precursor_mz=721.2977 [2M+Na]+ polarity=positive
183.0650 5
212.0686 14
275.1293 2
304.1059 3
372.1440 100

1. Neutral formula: C19H19N5O2
2. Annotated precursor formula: C38H38N10NaO4+
3. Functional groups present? amide, benzene ring, pyridine, pyrazole
4. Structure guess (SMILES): Cc1cc(C)cc(C(=O)NCC(=O)Nc2cccnc2-n2cccn2)c1
5. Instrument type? Bruker timsTOF Pro 2
6. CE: 60 eV
7. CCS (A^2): 258.8
